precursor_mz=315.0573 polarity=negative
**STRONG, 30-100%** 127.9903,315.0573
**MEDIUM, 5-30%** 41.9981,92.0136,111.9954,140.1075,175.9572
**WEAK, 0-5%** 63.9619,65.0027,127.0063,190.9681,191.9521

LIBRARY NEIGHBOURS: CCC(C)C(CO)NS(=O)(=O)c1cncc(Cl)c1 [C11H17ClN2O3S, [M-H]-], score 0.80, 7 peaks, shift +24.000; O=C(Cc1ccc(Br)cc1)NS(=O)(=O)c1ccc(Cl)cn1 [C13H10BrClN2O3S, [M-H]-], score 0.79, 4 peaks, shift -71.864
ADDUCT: [M-H]-
NEUTRAL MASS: 316.0648
FORMULA: C13H17ClN2O3S
FRAGMENTS: 190.9681 C5H4ClN2O2S-, 175.9572 C5H3ClNO2S-, 140.1075 C8H14NO-, 111.9954 C5H3ClN-, 41.9981 CNO-
DIAGNOSTIC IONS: 41.9981 = cyanate
SMILES: CC1(C)CCCC1C(=O)NS(=O)(=O)c1cncc(Cl)c1
INSTRUMENT: Orbitrap ID-X
COLLISION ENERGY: merged NCE 20/45/60
